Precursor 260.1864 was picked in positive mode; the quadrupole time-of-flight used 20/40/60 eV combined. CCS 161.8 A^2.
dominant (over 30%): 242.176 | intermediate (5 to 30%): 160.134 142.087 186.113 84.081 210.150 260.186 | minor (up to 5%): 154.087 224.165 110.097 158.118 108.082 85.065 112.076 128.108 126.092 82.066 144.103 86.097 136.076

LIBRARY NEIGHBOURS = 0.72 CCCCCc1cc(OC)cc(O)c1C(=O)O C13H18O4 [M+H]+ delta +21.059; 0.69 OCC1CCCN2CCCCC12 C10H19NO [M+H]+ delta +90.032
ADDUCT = [M+H]+
FORMULA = C13H25NO4
FRAGMENTS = 242.176 C13H24NO3+; 160.134 C8H18NO2+; 142.087 C7H12NO2+
NEUTRAL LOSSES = H2O (water) to 242.176
SMILES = O1C(COC)CN(C(=O)CC(C)(C)O)CC1(C)C
NAME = 3-hydroxy-1-[6-(methoxymethyl)-2,2-dimethylmorpholin-4-yl]-3-methylbutan-1-one
